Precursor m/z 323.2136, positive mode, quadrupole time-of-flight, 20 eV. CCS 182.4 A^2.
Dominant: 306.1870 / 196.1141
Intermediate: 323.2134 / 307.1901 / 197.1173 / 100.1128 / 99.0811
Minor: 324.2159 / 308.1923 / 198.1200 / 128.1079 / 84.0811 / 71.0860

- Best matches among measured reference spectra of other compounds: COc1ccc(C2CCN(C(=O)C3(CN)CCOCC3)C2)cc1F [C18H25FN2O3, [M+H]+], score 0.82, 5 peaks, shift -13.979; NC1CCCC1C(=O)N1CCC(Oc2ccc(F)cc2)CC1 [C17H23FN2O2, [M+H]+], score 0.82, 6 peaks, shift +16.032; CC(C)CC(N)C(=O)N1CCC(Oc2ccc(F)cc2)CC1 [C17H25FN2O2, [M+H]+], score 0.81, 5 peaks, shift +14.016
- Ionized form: [M+H]+
- What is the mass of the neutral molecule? 322.2057
- What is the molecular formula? C18H27FN2O2
- PRECURSOR_FORMULA: C18H28FN2O2+
- Predicted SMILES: CCC(CC)(CN)C(=O)N1CCC(Oc2ccc(F)cc2)CC1
